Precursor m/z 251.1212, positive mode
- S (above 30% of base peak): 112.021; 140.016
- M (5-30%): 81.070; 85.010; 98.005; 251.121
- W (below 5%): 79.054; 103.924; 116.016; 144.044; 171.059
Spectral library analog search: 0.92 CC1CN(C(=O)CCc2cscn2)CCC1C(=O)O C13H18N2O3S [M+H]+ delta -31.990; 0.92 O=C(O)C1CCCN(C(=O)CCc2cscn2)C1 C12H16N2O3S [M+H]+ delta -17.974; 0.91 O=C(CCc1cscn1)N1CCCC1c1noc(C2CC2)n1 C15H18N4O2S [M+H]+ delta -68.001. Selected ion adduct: [M+H-H2O]+. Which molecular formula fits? C13H20N2O2S. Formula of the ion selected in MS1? C13H19N2OS+. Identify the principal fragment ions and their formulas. 140.016 C6H6NOS+, 112.021 C5H6NS+, 98.005 C4H4NS+, 81.070 C6H9+, 79.054 C6H7+. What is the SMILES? CN(CC1(O)CCCC1)C(=O)CCc1cscn1. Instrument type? Orbitrap ID-X. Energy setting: merged NCE 20/30/60.
